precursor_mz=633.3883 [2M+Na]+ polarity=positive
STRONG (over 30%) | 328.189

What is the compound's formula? C18H27NO3
Interpreted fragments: 328.189 C18H27NNaO3+
Number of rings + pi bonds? 6
Instrument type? Bruker timsTOF Pro 2
Which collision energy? 20/40/60 eV combined
CCS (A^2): 241.4
